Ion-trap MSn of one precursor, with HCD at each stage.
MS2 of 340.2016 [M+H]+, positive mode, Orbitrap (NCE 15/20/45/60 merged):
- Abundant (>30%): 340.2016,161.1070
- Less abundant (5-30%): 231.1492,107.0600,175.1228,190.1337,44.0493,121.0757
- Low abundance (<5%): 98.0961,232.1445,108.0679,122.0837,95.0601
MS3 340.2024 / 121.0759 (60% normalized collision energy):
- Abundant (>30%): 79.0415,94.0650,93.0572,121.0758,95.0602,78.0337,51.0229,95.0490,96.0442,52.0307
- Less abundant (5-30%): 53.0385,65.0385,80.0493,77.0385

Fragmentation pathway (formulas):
C20H26N3O2+, minus C13H17NO2 gives C7H9N2+
{"formula": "C20H25N3O2", "smiles": "Cc1ccccc1OCC(=O)NCC1CCN(c2ccncc2)CC1"}
